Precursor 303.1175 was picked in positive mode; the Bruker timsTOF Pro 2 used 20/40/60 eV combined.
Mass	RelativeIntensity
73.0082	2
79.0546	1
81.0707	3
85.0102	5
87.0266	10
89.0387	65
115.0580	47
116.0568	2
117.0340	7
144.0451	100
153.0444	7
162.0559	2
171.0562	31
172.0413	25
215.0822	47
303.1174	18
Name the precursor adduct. [M+H]+. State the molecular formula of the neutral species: C16H18N2O2S. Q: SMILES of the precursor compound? CCCC1SCCN1C(=O)c1cc2ccccc2c(=O)[nH]1. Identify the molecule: 3-(2-propyl-1,3-thiazolidine-3-carbonyl)-1,2-dihydroisoquinolin-1-one.
